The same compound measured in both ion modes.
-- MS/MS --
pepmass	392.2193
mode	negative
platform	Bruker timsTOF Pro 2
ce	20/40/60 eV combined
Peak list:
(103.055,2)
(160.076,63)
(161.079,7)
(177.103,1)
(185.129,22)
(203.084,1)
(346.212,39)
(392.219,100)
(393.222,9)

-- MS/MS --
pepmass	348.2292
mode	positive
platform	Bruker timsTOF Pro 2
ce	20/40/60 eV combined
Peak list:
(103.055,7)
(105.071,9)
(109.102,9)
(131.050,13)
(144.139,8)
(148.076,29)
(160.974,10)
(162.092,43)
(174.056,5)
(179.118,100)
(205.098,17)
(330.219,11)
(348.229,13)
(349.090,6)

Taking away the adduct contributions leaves 347.2211 from 392.2193 as [M+HCOO]-; 347.2219 from 348.2292 as [M+H]+.
formula: C19H29N3O3
fragments: from the [M+HCOO]- precursor, 346.212 C19H28N3O3-; 185.129 C9H17N2O2-; 160.076 C10H10NO-
smiles: CNC(=O)c1cccc(CCNC(=O)NCC2CC(C)OC(C)C2)c1
